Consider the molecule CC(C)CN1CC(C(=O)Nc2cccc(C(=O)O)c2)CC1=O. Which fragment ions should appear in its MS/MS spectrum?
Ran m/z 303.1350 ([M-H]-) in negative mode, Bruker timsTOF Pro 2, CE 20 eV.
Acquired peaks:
strong (>30%): 259.144 [C15H19N2O2-] 303.134 [C16H19N2O4-]
medium (5-30%): 92.050 [C6H6N-] 174.054 [C10H8NO2-] 183.111 [C9H15N2O2-] 203.083 [C11H11N2O2-]
weak (<5%): 166.086 [C9H12NO2-] 175.063 [C10H9NO2-]
Collision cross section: 185.4
